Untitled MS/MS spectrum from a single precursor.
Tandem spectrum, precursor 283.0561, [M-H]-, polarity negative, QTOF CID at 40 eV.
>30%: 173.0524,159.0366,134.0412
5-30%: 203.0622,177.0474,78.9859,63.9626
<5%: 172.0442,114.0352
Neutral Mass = 284.0631
Precursor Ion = C12H12FN2O3S-
Fragments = 203.0622 C11H8FN2O-, 177.0474 C9H6FN2O-, 173.0524 C10H6FN2-, 159.0366 C9H4FN2-, 134.0412 C8H5FN-, 78.9859 CH3O2S-, 63.9626 O2S-
Formula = C12H13FN2O3S
Rdbe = 7
Groups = amide; benzene ring; indole; aryl fluoride
Smiles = O=S(C)(=O)CCNC(=O)c1c[nH]c2ccc(F)cc12
